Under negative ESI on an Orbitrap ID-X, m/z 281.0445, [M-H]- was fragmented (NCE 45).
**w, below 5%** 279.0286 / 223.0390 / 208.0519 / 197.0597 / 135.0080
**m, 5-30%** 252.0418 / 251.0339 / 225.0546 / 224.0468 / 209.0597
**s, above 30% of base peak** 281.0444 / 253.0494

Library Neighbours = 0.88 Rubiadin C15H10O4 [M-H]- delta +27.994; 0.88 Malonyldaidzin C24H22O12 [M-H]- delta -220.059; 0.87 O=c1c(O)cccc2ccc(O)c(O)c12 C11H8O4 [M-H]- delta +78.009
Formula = C16H10O5
Np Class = Shikimates and Phenylpropanoids / Isoflavonoids
Smiles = O=c1c(-c2ccc3c(c2)OCO3)coc2cc(O)ccc12
Name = Pseudobaptigenin
Reported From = Trifolium pratense, Spatholobus suberectus, Dalbergia spruceana and others
